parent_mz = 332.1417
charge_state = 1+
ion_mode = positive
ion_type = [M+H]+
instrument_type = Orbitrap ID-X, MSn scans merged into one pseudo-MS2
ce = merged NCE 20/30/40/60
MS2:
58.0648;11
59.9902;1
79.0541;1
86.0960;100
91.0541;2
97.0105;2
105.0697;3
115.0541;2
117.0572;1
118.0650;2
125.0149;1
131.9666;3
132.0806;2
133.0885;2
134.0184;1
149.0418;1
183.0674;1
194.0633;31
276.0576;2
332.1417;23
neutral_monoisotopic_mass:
331.1354
Assign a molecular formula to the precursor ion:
C17H22N3O2S+
Major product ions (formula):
86.0960 C5H12N+; 58.0648 C3H8N+
Label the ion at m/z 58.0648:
C3H8N+
Loss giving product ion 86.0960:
C12H10N2O2S
Candidate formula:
C17H21N3O2S
RDB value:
9
Groups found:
amide, tertiary amine, furan, thiophene
Which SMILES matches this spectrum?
CCN(CC)CC(=O)N1N=C(c2cccs2)CC1c1ccco1
